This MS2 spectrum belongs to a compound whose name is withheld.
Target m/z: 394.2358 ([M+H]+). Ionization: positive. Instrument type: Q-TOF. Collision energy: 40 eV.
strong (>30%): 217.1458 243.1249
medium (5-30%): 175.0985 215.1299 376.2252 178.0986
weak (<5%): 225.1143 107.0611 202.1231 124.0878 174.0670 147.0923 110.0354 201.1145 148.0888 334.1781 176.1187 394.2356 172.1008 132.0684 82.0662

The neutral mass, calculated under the [M+H]+ assumption, is 394.2358 - 1.0073 = 393.2285 Da.
Of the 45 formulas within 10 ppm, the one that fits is C21H27N7O (+2.1 ppm, RDBE 12).
Candidate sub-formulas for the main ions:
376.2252 C21H26N7+, loss of water (H2O)
243.1249 C13H15N4O+, loss of C8H13N3
225.1143 C13H13N4+, loss of C8H15N3O
217.1458 C12H17N4+, loss of C9H11N3O
215.1299 C12H15N4+, loss of C9H13N3O
178.0986 C9H12N3O+, loss of C12H16N4
175.0985 C9H11N4+, loss of C12H17N3O
Cleaved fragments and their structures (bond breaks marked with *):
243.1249 *C(=O)c1cn(-c2nc(C)cc(C)n2)nc1C(C)C
217.1458 *c1cn(-c2nc(C)cc(C)n2)nc1C(C)C
215.1299 *c1cn(-c2nc(C)cc(C)n2)nc1C(C)C
178.0986 *C(=O)Nc1cc(C2CCCC2)[nH]n1
Record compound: N-(5-cyclopentyl-1H-pyrazol-3-yl)-1-(4,6-dimethylpyrimidin-2-yl)-3-(propan-2-yl)-1H-pyrazole-4-carboxamide [C21H27N7O] Cc1cc(C)nc(-n2cc(C(=O)Nc3cc(C4CCCC4)[nH]n3)c(C(C)C)n2)n1
